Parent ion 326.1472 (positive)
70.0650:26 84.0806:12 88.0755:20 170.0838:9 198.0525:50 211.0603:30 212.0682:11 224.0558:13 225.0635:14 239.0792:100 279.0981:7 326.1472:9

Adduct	[M+H]+
Candidate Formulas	C15H29Cl2NS (+0.5 ppm), C16H18F3N3O (-0.8 ppm), C13H19N5O5 (+4.0 ppm); 19 CHNOPSFCl formulas within 5 ppm
Formula	C16H18F3N3O
Precursor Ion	C16H19F3N3O+
Rdbe	8
Smiles	OCCN1CCN(c2ccnc3cc(C(F)(F)F)ccc23)CC1
Instrument	Orbitrap ID-X
Collision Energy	NCE 60%
